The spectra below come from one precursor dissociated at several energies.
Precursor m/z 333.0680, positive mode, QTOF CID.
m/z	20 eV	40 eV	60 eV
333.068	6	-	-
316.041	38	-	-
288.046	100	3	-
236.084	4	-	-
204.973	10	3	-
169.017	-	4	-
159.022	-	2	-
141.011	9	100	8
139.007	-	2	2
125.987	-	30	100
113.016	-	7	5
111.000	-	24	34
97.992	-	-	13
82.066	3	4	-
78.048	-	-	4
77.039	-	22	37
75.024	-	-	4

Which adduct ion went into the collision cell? [M+H]+
Top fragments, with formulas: 316.041 C13H15ClNO4S+; 288.046 C12H15ClNO3S+; 141.011 C7H6ClO+; 77.039 C6H5+
Top-ranked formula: C13H17ClN2O4S
Name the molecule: (3S,4S)-1-(2-chloro-5-methoxybenzenesulfonyl)-4-methylpyrrolidine-3-carboxamide
Candidate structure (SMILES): O(C)c1ccc(Cl)c(S(=O)(=O)N2CC(C)C(C(N)=O)C2)c1
